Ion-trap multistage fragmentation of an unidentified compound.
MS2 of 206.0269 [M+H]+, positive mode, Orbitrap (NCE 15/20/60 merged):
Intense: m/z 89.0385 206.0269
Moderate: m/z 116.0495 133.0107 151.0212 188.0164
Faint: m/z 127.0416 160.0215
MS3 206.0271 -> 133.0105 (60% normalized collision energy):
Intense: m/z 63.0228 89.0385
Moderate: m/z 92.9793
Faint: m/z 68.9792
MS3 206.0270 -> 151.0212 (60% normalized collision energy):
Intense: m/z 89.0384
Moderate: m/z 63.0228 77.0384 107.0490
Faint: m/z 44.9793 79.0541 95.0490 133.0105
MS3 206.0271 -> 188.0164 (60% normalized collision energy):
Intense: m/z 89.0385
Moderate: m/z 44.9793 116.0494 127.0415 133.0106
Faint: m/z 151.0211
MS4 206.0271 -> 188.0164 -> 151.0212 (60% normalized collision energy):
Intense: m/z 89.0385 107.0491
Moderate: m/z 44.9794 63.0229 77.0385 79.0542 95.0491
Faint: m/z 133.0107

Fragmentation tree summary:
C10H8NO2S+ -(C2HNO)-> C8H7OS+
C10H8NO2S+ -(H2O)-> C10H6NOS+
1. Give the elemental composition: C10H7NO2S
2. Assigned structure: O=C(O)c1ncsc1-c1ccccc1
